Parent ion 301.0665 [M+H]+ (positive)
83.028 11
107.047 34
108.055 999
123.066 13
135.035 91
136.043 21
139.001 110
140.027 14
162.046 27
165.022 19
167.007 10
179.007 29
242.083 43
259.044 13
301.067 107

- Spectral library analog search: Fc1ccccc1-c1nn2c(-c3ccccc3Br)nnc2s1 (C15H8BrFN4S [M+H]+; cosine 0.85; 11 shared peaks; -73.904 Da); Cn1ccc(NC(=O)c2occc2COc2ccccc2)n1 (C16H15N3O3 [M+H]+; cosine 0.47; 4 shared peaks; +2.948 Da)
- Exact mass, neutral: 300.0593
- Give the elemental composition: C13H9FN6S
- Which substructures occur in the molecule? benzene ring; pyrazole; aryl fluoride
- Structure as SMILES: c1(-c2nn3c(-c4cc(C)[nH]n4)nnc3s2)cccc(F)c1
- Which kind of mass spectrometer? Orbitrap ID-X
- CE: NCE 45
